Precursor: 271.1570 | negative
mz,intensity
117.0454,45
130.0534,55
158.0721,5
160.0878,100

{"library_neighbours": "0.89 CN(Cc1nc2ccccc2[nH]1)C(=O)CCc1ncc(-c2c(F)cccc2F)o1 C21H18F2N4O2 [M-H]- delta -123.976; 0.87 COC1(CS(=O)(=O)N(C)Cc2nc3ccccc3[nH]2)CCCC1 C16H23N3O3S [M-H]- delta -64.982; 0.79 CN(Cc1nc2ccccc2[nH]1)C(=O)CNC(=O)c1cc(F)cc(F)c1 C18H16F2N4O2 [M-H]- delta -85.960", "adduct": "[M-H]-", "candidate_formulas": "C15H20N4O (+2.1 ppm), C15H28S2 (+3.8 ppm), C14H25ClN2O (-4.6 ppm), C10H20F4N4 (+6.9 ppm); 10 CHNOPSFCl formulas within 10 ppm", "formula": "C15H20N4O", "groups": "urea; benzene ring; imidazole", "smiles": "CN(Cc1nc2ccccc2[nH]1)C(=O)NC1CCCC1", "instrument": "Bruker timsTOF Pro 2", "collision_energy": "40 eV", "ccs": "166.2"}
